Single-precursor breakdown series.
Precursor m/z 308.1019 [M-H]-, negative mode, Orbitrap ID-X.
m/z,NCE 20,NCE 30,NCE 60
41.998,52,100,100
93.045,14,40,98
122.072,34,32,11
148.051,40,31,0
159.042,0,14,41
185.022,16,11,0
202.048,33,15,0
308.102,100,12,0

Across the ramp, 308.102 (C15H13F3N3O-) is the base peak at the low end and 41.998 (CNO-) at the high end.
{"fragments": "202.048 C9H7F3NO-; 185.022 C9H4F3O-; 148.051 C7H6N3O-; 122.072 C6H8N3-; 93.045 C5H5N2-; 41.998 CNO-", "formula": "C15H14F3N3O", "smiles": "O=C(Cc1cccc(C(F)(F)F)c1)N1CCc2nc[nH]c2C1", "name": "1-{1H,4H,5H,6H,7H-IMIDAZO[4,5-C]PYRIDIN-5-YL}-2-[3-(TRIFLUOROMETHYL)PHENYL]ETHAN-1-ONE"}
